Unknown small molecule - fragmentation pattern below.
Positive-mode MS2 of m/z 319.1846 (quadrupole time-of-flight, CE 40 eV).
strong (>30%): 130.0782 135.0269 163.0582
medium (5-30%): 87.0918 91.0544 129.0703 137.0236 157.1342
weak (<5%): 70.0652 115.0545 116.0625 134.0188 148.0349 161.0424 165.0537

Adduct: [M+H]+
Formula: C18H26N2OS
Smiles: CC(C)C(=O)N1CCC(NC2CCCSc3ccccc32)C1
